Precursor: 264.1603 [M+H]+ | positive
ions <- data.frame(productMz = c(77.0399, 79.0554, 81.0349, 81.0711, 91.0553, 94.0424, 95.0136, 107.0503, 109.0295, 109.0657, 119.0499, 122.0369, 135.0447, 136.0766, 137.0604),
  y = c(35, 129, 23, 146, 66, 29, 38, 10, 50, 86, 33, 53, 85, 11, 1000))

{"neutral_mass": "263.1521", "formula": "C15H21NO3", "smiles": "CC(C)c1occc1C(=O)N1CC(C2CCOC2)C1", "instrument": "Bruker timsTOF Pro 2", "collision_energy": "40 eV", "ccs": "162.9"}
